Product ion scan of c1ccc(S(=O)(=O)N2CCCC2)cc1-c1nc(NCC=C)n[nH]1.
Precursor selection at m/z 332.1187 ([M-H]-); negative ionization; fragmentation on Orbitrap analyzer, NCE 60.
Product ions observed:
63.9620 / 4 (O2S-) | 64.9698 / 3 (HO2S-) | 102.0346 / 100 | 118.0295 / 3 | 134.0275 / 5 (C4H8NO2S-) | 146.0244 / 4 | 157.0515 / 8 (C8H5N4-) | 165.9964 / 67 (C7H4NO2S-) | 198.0907 / 28 (C11H10N4-) | 201.0778 / 3 | 230.0805 / 5
